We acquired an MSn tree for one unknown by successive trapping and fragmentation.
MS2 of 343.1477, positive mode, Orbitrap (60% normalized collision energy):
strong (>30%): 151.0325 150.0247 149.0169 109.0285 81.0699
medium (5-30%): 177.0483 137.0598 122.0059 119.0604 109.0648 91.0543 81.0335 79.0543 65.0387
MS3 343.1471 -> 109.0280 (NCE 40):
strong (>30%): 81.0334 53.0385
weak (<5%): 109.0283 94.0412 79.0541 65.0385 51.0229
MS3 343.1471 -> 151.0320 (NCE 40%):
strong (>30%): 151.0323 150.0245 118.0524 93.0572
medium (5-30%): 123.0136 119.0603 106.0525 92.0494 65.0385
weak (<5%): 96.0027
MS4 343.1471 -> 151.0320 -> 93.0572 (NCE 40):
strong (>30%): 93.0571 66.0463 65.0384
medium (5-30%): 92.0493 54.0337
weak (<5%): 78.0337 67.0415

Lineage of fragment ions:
C19H23N2O2S+ -(C13H18N2S)-> C6H5O2+
C19H23N2O2S+ -(C12H16O2)-> C7H7N2S+
Adduct	[M+H]+
Formula	C19H22N2O2S
Smiles	CCC(C)Oc1ccc(OCCSc2nc3ccccc3[nH]2)cc1
